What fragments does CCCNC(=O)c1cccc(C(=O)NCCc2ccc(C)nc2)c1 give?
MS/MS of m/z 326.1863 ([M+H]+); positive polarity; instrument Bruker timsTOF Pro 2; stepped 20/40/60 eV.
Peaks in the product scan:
large, above 30% of base peak:
120.081 [C8H10N+], 326.188 [C19H24N3O2+]
medium, 5-30%:
167.085, 169.101, 267.114 [C16H15N2O2+]
small, below 5%:
92.050 [C6H6N+], 106.066 [C7H8N+], 107.073 [C7H9N+], 118.066 [C8H8N+], 119.073 [C8H9N+], 154.078, 194.097, 212.108, 239.118 [C15H15N2O+], 266.130 [C16H16N3O+]
CCS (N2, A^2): 176.1
